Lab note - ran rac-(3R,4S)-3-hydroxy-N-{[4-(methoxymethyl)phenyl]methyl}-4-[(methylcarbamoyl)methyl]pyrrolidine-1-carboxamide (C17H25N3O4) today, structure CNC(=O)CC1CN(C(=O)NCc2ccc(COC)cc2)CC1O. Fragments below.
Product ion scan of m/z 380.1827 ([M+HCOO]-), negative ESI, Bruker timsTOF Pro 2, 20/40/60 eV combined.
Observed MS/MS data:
| m/z | rel. int. | ion |
|---|---|---|
| 82.0658 | 2 | C5H8N- |
| 139.0878 | 10 | C7H11N2O- |
| 155.0836 | 3 | C7H11N2O2- |
| 157.0977 | 100 | C7H13N2O2- |
| 334.1768 | 58 | C17H24N3O4- |
CCS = 207.1
